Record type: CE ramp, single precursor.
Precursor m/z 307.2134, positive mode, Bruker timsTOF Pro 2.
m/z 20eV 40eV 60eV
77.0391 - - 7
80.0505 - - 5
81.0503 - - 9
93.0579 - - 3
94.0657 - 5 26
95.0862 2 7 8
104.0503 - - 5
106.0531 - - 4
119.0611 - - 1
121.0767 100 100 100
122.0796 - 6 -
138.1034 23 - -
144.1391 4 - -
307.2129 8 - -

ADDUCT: [M+H]+
FRAGMENTS: 138.1034 C7H12N3+; 121.0767 C7H9N2+; 94.0657 C6H8N+
FORMULA: C16H26N4O2
SMILES: COCC1CCC(NC(=O)NC2CCCc3cn[nH]c32)CC1
